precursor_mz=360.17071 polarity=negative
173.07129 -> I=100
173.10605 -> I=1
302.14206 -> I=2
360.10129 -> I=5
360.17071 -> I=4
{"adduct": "[M-H]-", "candidate_formulas": "C22H23N3O2 (-2.9 ppm), C14H25ClFN7O (-3.7 ppm), C16H28ClF4NO (-4.3 ppm), C18H19N9 (+4.6 ppm); 28 CHNOPSFCl formulas within 5 ppm", "formula": "C22H23N3O2", "fragments": "173.07129 C10H9N2O-", "smiles": "Cn1c(=O)ccc2ccc(NC(=O)NC3(C)CCCc4ccccc43)cc21", "instrument": "Orbitrap ID-X", "collision_energy": "NCE 20"}
